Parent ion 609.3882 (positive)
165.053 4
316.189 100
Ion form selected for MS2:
[2M+Na]+
So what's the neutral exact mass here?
293.1991
Best-fit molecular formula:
C17H27NO3
Any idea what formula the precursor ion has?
C34H54N2NaO6+
Which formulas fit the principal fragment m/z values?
316.189 C17H27NNaO3+, 165.053 C7H10NaO3+
SMILES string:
CC(C)(CC(=O)O)CC(=O)N1CC2CC3CC(C2)CC1C3
Record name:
5-{4-azatricyclo[4.3.1.1,3,8]undecan-4-yl}-3,3-dimethyl-5-oxopentanoic acid
Instrument:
Bruker timsTOF Pro 2
Collision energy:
40 eV
Collision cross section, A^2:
257.7
